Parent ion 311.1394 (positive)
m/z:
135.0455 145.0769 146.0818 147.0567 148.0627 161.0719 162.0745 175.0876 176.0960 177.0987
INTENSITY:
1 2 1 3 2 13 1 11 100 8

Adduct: [M+H]+
Candidate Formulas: C18H18N2O3 (+1.2 ppm), C8H16F2N8O3 (+2.5 ppm), C14H24ClFO4 (-8.4 ppm); 40 CHNOPSFCl formulas within 10 ppm
Formula: C18H18N2O3
Rdbe: 11
Smiles: O=C(O)c1cccc(CN2CCN3CCOc4cccc2c43)c1
Name: 3-({4-oxa-1,10-diazatricyclo[7.3.1.0,5,13]trideca-5,7,9(13)-trien-10-yl}methyl)benzoic acid
Instrument: Bruker timsTOF Pro 2
Collision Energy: 40 eV
Ccs: 172.6
